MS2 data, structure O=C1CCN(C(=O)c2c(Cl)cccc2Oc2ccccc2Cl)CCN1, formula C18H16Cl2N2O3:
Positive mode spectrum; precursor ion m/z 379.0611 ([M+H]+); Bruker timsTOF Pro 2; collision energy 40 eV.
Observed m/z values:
strong (>30%): 264.9824
medium (5-30%): 229.0068 173.0158
weak (<5%): 201.0106
